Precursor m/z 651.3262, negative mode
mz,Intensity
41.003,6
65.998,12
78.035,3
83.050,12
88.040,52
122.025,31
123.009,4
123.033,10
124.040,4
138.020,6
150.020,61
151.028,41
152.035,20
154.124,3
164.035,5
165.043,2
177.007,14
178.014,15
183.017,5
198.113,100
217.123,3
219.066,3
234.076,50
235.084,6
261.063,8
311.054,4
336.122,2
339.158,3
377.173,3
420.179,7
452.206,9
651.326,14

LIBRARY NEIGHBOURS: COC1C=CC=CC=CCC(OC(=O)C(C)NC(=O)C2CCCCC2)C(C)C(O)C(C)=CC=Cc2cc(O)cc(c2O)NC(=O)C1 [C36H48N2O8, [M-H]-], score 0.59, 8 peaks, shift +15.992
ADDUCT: [M-H]-
NEUTRAL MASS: 652.3360
FORMULA: C36H48N2O9
SMILES: COC1C=CC=CC=CCC(OC(=O)C(C)NC(=O)C2CCCCC2)C(C)C(O)C(C)=CCCC2=C(O)C(=O)C=C(NC(=O)C1)C2=O
NAME: Hydroxymycotrienin A
INSTRUMENT: Orbitrap ID-X, MSn scans merged into one pseudo-MS2
COLLISION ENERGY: stepped or merged NCE 20/40/45/60
